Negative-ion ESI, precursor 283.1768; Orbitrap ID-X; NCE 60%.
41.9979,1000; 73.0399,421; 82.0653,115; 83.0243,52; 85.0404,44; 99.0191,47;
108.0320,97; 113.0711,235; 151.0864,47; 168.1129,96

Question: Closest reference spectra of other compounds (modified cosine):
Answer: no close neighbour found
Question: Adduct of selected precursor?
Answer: [M-H]-
Question: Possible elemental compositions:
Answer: C8H25ClN8O (+0.3 ppm), C13H24N4O3 (-2.7 ppm), C13H27ClF2N2 (+3.5 ppm); 4 CHNOPSFCl formulas within 5 ppm
Question: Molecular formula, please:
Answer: C13H24N4O3
Question: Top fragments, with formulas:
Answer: 168.1129 C8H14N3O-; 151.0864 C8H11N2O-; 113.0711 C5H9N2O-; 108.0320 C5H4N2O-; 83.0243 C3H3N2O-; 82.0653 C5H8N-; 73.0399 C2H5N2O-; 41.9979 CNO-
Question: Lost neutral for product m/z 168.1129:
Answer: C5H9NO2
Question: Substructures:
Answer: amide; secondary amine; pyrrolidine
Question: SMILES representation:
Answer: CC(C)CC(NC(=O)C1CCCN1)C(=O)NCC(N)=O
Question: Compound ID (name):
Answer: Melanostatin
Question: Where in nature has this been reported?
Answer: Streptomyces clavifer
